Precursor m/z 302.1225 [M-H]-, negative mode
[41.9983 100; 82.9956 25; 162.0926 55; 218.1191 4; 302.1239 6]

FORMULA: C17H21NO2S
PRECURSOR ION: C17H20NO2S-
FRAGMENTS: 218.1191 C13H16NO2-, 162.0926 C10H12NO-, 82.9956 C4H3S-, 41.9983 CNO-
RDBE: 8
SMILES: CCC(C(=O)NCCC(O)c1cccs1)c1ccccc1
INSTRUMENT: Orbitrap ID-X, MSn scans merged into one pseudo-MS2
COLLISION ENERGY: stepped or merged NCE 15/20/40/60
